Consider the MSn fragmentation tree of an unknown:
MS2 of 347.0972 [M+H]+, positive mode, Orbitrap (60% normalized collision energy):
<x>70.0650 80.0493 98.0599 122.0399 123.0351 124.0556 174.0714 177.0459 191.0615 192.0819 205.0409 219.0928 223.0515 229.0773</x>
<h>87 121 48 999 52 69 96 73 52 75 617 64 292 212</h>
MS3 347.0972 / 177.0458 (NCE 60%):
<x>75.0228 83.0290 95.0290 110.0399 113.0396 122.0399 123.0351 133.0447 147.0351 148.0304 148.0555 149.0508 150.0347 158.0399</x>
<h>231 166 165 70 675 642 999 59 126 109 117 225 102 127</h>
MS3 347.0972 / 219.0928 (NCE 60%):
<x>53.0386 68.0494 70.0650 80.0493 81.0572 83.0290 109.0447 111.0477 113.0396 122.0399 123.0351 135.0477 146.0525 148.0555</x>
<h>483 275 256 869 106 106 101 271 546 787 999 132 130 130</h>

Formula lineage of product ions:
C16H16FN4O2S+, minus C7H10N2OS gives C9H6FN2O+
C16H16FN4O2S+, minus C4H4N2OS gives C12H12FN2O+
FORMULA	C16H15FN4O2S
SMILES	CCCOc1cn(-c2ccc(F)cc2)nc1C(=O)Nc1nccs1
